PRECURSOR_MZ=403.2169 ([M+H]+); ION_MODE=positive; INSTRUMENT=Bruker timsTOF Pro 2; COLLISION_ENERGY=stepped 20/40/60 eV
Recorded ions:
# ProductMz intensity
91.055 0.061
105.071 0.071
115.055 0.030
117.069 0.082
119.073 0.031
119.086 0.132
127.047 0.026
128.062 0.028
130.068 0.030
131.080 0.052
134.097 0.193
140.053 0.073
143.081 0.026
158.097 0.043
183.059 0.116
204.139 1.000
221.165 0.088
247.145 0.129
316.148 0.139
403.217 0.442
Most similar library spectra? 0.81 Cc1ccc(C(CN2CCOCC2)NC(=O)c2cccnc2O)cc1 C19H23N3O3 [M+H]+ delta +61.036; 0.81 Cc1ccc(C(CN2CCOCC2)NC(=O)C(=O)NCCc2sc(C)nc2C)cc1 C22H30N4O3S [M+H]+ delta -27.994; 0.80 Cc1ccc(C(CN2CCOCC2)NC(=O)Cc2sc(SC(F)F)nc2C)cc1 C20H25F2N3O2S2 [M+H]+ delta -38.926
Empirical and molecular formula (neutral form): C21H30N4O2S
Give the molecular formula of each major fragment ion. 316.148 C17H22N3OS+; 247.145 C14H19N2O2+; 221.165 C13H21N2O+; 204.139 C13H18NO+; 183.059 C8H11N2OS+; 134.097 C9H12N+; 119.086 C9H11+; 117.069 C9H9+
Putative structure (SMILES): Cc1ccc(C(CN2CCOCC2)NC(=O)NCCc2sc(C)nc2C)cc1
